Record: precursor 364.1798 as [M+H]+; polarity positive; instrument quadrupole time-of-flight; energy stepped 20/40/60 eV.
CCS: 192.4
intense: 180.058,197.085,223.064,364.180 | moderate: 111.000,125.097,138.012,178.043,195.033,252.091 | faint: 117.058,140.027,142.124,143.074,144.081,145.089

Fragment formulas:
252.091 C12H15ClN3O+; 223.064 C11H12ClN2O+; 197.085 C10H14ClN2+; 180.058 C10H11ClN+; 178.043 C10H9ClN+; 138.012 C7H5ClN+; 125.097 C8H13O+; 111.000 C6H4Cl+
m/z 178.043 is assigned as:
C10H9ClN+
Which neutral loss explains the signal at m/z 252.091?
C7H12O
Formula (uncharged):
C19H26ClN3O2
Putative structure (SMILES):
C=C(C)C1OCCC1CNC(=O)NC1CCN(c2cccc(Cl)c2)C1
